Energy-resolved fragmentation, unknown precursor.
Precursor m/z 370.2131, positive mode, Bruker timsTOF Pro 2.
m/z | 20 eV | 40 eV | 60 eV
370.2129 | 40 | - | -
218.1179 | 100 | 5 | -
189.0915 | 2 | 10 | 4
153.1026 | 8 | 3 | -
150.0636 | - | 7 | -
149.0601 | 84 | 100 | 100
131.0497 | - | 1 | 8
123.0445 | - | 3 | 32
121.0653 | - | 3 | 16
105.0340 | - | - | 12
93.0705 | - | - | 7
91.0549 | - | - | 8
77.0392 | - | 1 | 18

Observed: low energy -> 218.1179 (C13H16NO2+) base peak; high energy -> 149.0601 (C9H9O2+) base peak.
Adduct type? [M+H]+. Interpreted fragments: 218.1179 C13H16NO2+; 149.0601 C9H9O2+; 123.0445 C7H7O2+; 121.0653 C8H9O+; 105.0340 C7H5O+; 77.0392 C6H5+. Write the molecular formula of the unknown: C21H27N3O3. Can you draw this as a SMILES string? CN(C)Cc1cc(OC2CCN(Cc3ccc4c(c3)OCCO4)C2)ccn1.
